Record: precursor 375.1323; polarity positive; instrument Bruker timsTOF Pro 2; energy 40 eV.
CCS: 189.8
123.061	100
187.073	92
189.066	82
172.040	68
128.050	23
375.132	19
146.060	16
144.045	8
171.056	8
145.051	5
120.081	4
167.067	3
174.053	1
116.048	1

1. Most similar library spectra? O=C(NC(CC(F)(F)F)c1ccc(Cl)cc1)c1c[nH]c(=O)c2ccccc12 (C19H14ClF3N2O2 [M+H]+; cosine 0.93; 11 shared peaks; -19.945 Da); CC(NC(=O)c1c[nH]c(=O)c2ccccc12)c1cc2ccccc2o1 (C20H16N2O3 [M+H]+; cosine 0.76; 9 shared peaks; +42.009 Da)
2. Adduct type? [M+H]+
3. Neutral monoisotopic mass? 374.1242
4. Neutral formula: C20H17F3N2O2
5. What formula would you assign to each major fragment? 189.066 C10H9N2O2+; 187.073 C10H10F3+; 172.040 C10H6NO2+; 171.056 C10H7N2O+; 146.060 C9H8NO+; 145.051 C9H7NO+; 128.050 C9H6N+; 120.081 C8H10N+
6. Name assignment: 1-oxo-N-[3,3,3-trifluoro-1-(4-methylphenyl)propyl]-1,2-dihydroisoquinoline-4-carboxamide
7. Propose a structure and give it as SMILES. [nH]1cc(C(=O)NC(CC(F)(F)F)c2ccc(C)cc2)c2ccccc2c1=O
